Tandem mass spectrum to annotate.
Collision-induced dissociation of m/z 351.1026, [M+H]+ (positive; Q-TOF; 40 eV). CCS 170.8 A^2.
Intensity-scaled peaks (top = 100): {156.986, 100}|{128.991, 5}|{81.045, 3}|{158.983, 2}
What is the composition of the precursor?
C16H17ClFN4O2+
What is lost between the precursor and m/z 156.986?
C9H14N4O
What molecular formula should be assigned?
C16H16ClFN4O2
Please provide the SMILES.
O=C(Cn1cccn1)N1CCN(C(=O)c2ccc(F)cc2Cl)CC1
Name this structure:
1-[4-(2-chloro-4-fluorobenzoyl)piperazin-1-yl]-2-(1H-pyrazol-1-yl)ethan-1-one
